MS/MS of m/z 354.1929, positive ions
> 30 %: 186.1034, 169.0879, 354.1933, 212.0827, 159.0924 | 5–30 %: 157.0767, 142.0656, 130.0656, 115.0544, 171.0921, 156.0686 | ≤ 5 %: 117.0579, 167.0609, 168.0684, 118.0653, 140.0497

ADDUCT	[M+H]+
NEUTRAL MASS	353.1852
CANDIDATE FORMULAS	C19H23N5O2 (+1.3 ppm), C16H27ClF3N3 (+3.0 ppm), C16H27N5O2S (-8.3 ppm), C19H28FNO2S (+8.9 ppm), C16H24F5N3 (-9.7 ppm); 34 CHNOPSFCl formulas within 10 ppm
FORMULA	C19H23N5O2
SMILES	CN1CCC(CNC(=O)N2Cc3cnn(-c4ccccc4)c3C2)CC1=O
INSTRUMENT	Bruker timsTOF Pro 2
COLLISION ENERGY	stepped 20/40/60 eV
CCS	191.6
